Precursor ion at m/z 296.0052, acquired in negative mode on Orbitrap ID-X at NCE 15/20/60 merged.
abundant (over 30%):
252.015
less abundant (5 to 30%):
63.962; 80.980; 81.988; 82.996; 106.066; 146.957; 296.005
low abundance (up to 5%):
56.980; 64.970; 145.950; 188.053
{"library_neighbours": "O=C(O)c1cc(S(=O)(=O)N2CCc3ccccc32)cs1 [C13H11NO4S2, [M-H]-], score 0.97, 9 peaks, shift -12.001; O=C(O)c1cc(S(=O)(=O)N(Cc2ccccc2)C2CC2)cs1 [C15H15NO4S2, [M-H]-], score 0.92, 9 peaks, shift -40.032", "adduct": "[M-H]-", "candidate_formulas": "C11H7NO9 (+1.3 ppm), C12H11NO4S2 (-1.6 ppm), C6H10F3NO7S (-1.8 ppm), C11H6F2N3O3P (+3.3 ppm), C12H9ClFN3OS (-4.8 ppm); 23 CHNOPSFCl formulas within 5 ppm", "formula": "C12H11NO4S2", "fragments": "252.015 C11H10NO2S2-; 106.066 C7H8N-; 82.996 C4H3S-; 80.980 C4HS-; 63.962 O2S-", "rdbe": "8", "groups": "carboxylic acid, aniline nitrogen, sulfonamide, benzene ring, thiophene", "smiles": "c1ccc(N(C)S(=O)(=O)c2csc(C(=O)O)c2)cc1"}
